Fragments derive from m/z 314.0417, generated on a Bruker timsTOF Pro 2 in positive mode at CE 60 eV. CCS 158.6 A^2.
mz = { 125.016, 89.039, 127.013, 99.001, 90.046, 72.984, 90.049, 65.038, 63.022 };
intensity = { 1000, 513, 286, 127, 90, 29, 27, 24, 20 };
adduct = [M+H]+
formula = C14H13ClFNO2S
fragments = 125.016 C7H6Cl+, 90.046 C7H6+, 89.039 C7H5+
diagnostic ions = 125.016 = chlorobenzyl
rdbe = 8
smiles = CN(Cc1ccccc1Cl)S(=O)(=O)c1cccc(F)c1
name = N-[(2-chlorophenyl)methyl]-3-fluoro-N-methylbenzene-1-sulfonamide
